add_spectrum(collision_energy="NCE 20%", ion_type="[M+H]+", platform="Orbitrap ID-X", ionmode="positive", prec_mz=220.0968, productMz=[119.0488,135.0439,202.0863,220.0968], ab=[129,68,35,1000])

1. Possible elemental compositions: C12H13NO3 (-0.1 ppm), C10H15F2NS (+0.9 ppm), C7H14ClN5O (+3.8 ppm), C6H14N5O2P (+4.6 ppm)
2. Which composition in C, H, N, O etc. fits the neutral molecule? C12H13NO3
3. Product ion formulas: 202.0863 C12H12NO2+, 135.0439 C8H7O2+, 119.0488 C8H7O+
4. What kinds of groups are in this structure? carboxylic acid; lactam; benzene ring
5. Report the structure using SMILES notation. N1(Cc2cccc(C(=O)O)c2)CCCC1=O
